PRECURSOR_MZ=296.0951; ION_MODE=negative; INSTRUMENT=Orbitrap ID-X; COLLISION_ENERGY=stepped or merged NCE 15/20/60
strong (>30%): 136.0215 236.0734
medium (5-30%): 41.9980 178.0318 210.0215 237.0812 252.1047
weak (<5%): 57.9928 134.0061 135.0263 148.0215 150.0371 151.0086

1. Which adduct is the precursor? [M-H]-
2. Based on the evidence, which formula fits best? C14H19NO4S
3. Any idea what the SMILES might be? CSc1ccc(C(NC(=O)OC(C)(C)C)C(=O)O)cc1
